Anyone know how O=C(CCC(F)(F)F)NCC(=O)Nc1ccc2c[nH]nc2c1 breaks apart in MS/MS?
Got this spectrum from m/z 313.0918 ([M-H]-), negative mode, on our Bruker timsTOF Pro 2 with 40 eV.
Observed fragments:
intense at m/z 132.0572 / 189.0781.
moderate at m/z 104.0510 / 161.0719.
faint at m/z 112.0203 / 140.0150 / 158.0356 / 187.0614.
Ion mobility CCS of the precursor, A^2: 173.3
